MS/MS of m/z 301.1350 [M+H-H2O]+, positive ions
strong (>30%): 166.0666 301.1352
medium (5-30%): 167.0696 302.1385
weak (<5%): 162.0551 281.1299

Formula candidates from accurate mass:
C17H19FN2O3 (+1.0 ppm), C19H23ClO2 (-1.2 ppm), C11H25Cl2FN4O (-2.1 ppm), C14H23ClF4O (+2.9 ppm), C12H19F5N2O2 (+5.1 ppm); 45 CHNOPSFCl formulas within 10 ppm
State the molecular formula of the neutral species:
C17H19FN2O3
Can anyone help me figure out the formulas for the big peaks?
166.0666 C9H9FNO+, 162.0551 C9H8NO2+
Loss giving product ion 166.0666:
C8H9NO
Identify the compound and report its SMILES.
COc1ccc(NC(=O)c2ccc(N(C)C)cc2F)cc1CO
Instrument:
Bruker timsTOF Pro 2
Collision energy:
20 eV
CCS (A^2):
169.6
